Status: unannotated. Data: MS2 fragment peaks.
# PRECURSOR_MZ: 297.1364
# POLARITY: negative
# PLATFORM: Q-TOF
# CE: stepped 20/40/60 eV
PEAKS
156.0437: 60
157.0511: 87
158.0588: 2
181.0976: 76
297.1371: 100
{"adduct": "[M-H]-", "neutral_mass": "298.1430", "precursor_ion": "C16H17N4O2-", "fragments": "181.0976 C9H13N2O2-, 157.0511 C8H5N4-", "formula": "C16H18N4O2", "rdbe": "10", "groups": "pyridine", "smiles": "CC1CC(c2nc(-c3ccnc4[nH]ccc34)no2)CC(C)O1"}
